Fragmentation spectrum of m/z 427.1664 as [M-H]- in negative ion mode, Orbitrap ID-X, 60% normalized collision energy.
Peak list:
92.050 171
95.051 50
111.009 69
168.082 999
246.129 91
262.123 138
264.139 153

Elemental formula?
C26H24N2O4
Enter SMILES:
O=C(Nc1ccccc1)Nc1ccc(-c2ccc(C(=O)C3CCCC3C(=O)O)cc2)cc1
